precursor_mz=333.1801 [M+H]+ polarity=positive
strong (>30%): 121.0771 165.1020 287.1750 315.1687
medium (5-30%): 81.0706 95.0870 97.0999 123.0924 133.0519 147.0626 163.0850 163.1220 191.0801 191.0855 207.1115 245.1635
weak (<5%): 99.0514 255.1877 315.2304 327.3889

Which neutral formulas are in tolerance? C13H24F4N2O3 (+1.6 ppm), C18H24N2O4 (-2.4 ppm), C16H29FN2S2 (-8.4 ppm); 36 CHNOPSFCl formulas within 10 ppm
Q: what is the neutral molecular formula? C18H24N2O4
Which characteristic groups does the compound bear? carboxylic acid, amide, benzene ring
In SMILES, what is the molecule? CC(=O)N(C)c1ccc(NC(=O)CC2(C(=O)O)CCCCC2)cc1
Instrument: Bruker timsTOF Pro 2
Energy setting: stepped 20/40/60 eV
CCS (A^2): 217.0
